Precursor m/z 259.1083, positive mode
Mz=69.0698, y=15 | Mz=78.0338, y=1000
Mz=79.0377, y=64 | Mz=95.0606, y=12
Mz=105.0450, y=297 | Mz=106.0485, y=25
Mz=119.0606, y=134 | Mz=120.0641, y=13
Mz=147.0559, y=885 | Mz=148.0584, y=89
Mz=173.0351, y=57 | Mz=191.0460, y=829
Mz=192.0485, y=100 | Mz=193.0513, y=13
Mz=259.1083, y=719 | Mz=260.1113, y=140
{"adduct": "[M+H]+", "formula": "C14H14N2O3", "fragments": "191.0460 C9H7N2O3+; 147.0559 C8H7N2O+; 119.0606 C7H7N2+", "neutral_losses": "C5H8 (isoprene (C5H8)) to 191.0460", "smiles": "c1cccn2c(=O)c(C(=O)OCCC(=C)C)cnc12", "instrument": "Bruker timsTOF Pro 2", "collision_energy": "stepped 20/40/60 eV", "ccs": "161.7"}
